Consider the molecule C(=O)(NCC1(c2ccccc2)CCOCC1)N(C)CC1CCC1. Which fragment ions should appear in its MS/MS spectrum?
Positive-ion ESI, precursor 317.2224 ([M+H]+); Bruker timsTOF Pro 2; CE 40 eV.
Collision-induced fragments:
69.070/62 "C5H9+";91.055/68 "C7H7+";100.112/54 "C6H14N+";115.055/8 "C9H7+";126.092/8 "C7H12NO+";128.062/11 "C10H8+";129.070/100 "C10H9+";131.086/26 "C10H11+";142.078/11 "C11H10+";143.119/29 "C7H15N2O+";157.101/20 "C12H13+";218.118/16 "C13H16NO2+".
CCS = 176.9
